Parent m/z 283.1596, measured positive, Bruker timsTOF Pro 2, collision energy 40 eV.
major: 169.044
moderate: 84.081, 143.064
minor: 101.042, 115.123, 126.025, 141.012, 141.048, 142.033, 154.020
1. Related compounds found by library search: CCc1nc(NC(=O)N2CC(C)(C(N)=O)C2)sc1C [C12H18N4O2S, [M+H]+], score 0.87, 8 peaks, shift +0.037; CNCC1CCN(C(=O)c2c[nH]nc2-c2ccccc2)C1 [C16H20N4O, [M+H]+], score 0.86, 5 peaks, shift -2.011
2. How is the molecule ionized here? [M+H]+
3. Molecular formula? C13H22N4OS
4. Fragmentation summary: 169.044 C7H9N2OS+, 154.020 C6H6N2OS+, 143.064 C6H11N2S+, 84.081 C5H10N+
5. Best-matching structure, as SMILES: c1(NC(=O)N2CCCC2CNC)nc(CC)c(C)s1
